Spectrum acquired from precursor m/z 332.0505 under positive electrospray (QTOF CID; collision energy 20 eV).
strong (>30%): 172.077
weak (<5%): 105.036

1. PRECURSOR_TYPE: [M+H]+
2. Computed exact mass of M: 331.0434
3. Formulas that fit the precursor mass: C17H14ClNO2S (-0.5 ppm), C12H8F3N3O5 (+4.9 ppm), C9H19Cl2N5S2 (-8.1 ppm); 90 CHNOPSFCl formulas within 10 ppm
4. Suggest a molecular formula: C17H14ClNO2S
5. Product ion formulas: 172.077 C11H10NO+
6. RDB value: 11
7. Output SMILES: Cc1oc(-c2ccccc2)nc1CS(=O)c1cccc(Cl)c1
